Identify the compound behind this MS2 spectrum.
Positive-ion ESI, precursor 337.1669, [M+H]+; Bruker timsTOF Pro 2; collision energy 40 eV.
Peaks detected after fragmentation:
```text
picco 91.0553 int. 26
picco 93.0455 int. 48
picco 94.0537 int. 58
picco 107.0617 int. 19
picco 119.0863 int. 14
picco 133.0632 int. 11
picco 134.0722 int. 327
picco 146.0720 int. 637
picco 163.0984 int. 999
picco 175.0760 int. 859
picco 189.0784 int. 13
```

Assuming [M+H]+, what neutral mass results? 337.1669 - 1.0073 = 336.1596 Da.
10 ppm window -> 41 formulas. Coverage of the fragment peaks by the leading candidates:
C12H20N10S +0.9 ppm, 100%
C19H20N4O2 +3.0 ppm, 100%
C14H21ClN8 +5.5 ppm, 100%
Equally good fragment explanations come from C19H20N4O2 and C12H20N10S. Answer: C19H20N4O2, with +3.0 ppm error and RDBE 12.
Major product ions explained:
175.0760 C11H11O2+, loss of C8H10N4
163.0984 C8H11N4+, loss of C11H10O2
146.0720 C8H8N3+, loss of C11H13NO2
134.0722 C7H8N3+, loss of C12H13NO2
Substructures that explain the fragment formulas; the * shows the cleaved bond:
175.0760 *C(=O)c1cc2c(cc1O)CCCC2
163.0984 *NCCc1nnc2ccccn12
146.0720 *CCc1nnc2ccccn12
134.0722 *Cc1nnc2ccccn12
Identified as 3-hydroxy-N-(2-{[1,2,4]triazolo[4,3-a]pyridin-3-yl}ethyl)-5,6,7,8-tetrahydronaphthalene-2-carboxamide (C19H20N4O2); SMILES: O=C(NCCc1nnc2ccccn12)c1cc2c(cc1O)CCCC2
